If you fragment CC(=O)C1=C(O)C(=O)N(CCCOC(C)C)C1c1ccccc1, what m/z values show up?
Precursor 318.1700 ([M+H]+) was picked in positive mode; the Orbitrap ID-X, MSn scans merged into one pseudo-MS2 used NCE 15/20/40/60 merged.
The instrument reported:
43.0178 (12), 77.0385 (10), 95.0491 (7), 103.0541 (25), 130.0651 (5), 131.0490 (52), 173.0597 (21), 186.0549 (10), 186.0913 (23), 187.0627 (4), 187.0991 (5), 215.0942 (27), 216.1020 (12), 258.1125 (100), 276.1233 (30), 318.1697 (8)
